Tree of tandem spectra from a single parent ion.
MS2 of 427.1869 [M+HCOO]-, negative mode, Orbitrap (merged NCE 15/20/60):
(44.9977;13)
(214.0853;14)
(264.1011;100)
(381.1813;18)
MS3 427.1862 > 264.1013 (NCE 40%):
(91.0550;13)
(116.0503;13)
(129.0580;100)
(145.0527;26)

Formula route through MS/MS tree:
C23H27N2O6- -(C6H13NO4)-> C17H14NO2-
- Proposed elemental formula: C22H26N2O4
- Give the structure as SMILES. COC(=O)CCCNC(=O)C(Cc1ccccc1)NC(=O)c1ccc(C)cc1
